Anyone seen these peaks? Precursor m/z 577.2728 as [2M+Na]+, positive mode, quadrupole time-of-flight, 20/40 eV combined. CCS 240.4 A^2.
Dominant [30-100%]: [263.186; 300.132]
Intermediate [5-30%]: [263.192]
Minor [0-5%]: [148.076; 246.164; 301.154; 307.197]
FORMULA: C14H19N3O3
FRAGMENTS: 300.132 C14H19N3NaO3+
SMILES: CCOc1ccc(C(=O)N2CCCC(C(N)=O)C2)cn1
